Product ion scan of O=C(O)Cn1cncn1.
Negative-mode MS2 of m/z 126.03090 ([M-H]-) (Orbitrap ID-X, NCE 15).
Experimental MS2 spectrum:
<productMz>55.02966 68.02486 82.04048 126.03021</productMz>
<ab>16 9 100 31</ab>
